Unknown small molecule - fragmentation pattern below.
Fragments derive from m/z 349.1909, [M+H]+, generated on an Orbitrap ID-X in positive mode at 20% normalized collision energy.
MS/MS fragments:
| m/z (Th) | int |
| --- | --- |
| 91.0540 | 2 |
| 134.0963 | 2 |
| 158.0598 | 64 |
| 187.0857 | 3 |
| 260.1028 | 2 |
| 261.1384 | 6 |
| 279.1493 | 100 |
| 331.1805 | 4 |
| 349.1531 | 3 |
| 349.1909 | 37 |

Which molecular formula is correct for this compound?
C22H24N2O2
Proposed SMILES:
CCCC(=O)N(Cc1cc2ccccc2[nH]c1=O)c1ccc(C)c(C)c1
Identify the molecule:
N-(3,4-dimethylphenyl)-N-[(2-hydroxyquinolin-3-yl)methyl]butanamide
